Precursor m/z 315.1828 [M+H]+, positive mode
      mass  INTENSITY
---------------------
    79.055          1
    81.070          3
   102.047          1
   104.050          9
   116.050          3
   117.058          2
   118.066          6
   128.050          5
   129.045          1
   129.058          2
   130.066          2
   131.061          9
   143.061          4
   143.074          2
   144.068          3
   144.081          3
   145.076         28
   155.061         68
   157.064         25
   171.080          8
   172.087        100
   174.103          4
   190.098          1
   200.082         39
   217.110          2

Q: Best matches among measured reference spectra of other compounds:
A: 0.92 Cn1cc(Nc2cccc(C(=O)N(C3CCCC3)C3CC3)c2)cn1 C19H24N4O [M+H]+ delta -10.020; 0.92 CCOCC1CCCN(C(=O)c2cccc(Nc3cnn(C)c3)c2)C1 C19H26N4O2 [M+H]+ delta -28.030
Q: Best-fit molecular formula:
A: C17H22N4O2
Q: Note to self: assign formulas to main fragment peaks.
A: 200.082 C11H10N3O+, 172.087 C10H10N3+, 157.064 C11H9O+, 155.061 C10H7N2+, 145.076 C9H9N2+
Q: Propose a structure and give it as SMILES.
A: CC1CC(NC(=O)c2cccc(Nc3cnn(C)c3)c2)CCO1
Q: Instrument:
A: Bruker timsTOF Pro 2
Q: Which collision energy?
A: 40 eV
Q: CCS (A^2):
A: 181.1
